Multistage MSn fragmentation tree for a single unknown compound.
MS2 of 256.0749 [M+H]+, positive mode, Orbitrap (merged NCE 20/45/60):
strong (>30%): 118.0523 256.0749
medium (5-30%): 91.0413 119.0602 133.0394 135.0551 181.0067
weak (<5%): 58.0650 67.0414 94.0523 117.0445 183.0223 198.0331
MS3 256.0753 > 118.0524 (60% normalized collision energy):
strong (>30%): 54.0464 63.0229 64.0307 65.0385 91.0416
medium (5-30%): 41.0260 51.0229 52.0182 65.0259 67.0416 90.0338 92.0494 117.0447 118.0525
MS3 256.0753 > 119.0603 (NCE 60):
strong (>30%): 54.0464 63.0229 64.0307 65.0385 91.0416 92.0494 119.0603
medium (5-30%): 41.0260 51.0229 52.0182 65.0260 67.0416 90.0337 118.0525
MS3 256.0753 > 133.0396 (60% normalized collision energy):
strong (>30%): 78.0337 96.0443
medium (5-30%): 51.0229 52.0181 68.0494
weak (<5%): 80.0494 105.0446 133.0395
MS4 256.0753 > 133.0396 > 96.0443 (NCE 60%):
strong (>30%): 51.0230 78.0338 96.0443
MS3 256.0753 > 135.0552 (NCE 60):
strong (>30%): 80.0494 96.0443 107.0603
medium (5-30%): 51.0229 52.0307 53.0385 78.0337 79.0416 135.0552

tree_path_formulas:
C10H14N3O3S+ -(C3H8NO3S)-> C7H6N2+
C10H14N3O3S+ -(C3H7NO3S)-> C7H7N2+
Formula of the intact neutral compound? C10H13N3O3S. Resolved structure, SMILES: CC(O)CNS(=O)(=O)c1c[nH]c2ncccc12.
